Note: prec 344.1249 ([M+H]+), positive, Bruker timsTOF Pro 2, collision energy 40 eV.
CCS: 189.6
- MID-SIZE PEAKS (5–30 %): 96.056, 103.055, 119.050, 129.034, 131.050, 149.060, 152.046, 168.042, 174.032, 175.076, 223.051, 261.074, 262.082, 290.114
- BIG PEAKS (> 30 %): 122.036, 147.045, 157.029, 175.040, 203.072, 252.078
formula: C17H17N3O5
smiles: CCOc1cccc2c1OCC(C(=O)Nc1ccn(CC(=O)O)n1)=C2
